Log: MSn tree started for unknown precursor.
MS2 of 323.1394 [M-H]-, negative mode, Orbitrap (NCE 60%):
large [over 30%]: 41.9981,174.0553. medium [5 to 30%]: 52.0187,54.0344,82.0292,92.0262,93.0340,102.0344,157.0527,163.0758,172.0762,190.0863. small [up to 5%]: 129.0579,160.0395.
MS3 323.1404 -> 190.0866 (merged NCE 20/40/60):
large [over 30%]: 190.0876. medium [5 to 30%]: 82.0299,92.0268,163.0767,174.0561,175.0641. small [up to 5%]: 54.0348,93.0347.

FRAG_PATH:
C19H19N2O3- -(C8H7NO)-> C11H12NO2-
- Based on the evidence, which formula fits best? C19H20N2O3
- Elucidated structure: C1(NC(=O)c2cccc(OC)c2)CCC(=O)NC1c1ccccc1
- Compound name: rac-3-methoxy-N-[(2R,3S)-6-oxo-2-phenylpiperidin-3-yl]benzamide
